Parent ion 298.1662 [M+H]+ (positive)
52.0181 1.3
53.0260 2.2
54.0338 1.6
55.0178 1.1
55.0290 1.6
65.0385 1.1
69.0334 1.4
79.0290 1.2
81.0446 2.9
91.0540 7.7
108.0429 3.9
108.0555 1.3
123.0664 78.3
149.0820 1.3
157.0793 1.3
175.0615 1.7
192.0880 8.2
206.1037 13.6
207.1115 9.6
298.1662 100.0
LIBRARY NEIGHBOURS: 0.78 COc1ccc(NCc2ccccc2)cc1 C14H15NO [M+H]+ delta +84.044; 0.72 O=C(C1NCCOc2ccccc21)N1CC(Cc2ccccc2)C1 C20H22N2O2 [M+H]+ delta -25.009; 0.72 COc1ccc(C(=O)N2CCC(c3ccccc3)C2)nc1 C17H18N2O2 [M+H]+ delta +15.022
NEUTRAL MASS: 297.1590
FORMULA: C16H19N5O
DIAGNOSTIC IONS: 91.0540 = benzyl/tropylium
GROUPS: benzene ring; pyrazole
SMILES: Cn1ncc(-c2noc(C(C)(C)Cc3ccccc3)n2)c1N
INSTRUMENT: Orbitrap ID-X, MSn scans merged into one pseudo-MS2
COLLISION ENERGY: NCE 15/20/40/45/60 merged
